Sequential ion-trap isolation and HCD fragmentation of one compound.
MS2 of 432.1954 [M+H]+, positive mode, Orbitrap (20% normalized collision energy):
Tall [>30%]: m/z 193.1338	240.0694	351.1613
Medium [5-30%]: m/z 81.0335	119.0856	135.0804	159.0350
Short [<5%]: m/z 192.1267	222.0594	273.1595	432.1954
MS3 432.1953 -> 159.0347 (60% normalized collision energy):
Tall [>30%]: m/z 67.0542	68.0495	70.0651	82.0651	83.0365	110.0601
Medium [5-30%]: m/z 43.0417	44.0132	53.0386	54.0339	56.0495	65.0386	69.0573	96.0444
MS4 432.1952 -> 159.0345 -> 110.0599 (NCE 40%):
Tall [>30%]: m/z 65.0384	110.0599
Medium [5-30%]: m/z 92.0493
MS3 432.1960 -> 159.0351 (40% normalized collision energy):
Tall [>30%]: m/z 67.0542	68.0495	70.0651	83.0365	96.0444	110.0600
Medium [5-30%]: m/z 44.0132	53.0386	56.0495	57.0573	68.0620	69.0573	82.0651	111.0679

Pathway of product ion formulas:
C22H30N3O4S+ -(C16H21N2O2)-> C6H9NO2S+ -(HOS)-> C6H8NO+
1. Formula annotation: C22H29N3O4S
2. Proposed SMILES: c1ccc(C[S+]([O-])CC(=O)NCC=CCOc2cc(CN3CCCCC3)ccn2)o1
3. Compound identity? lafutidine
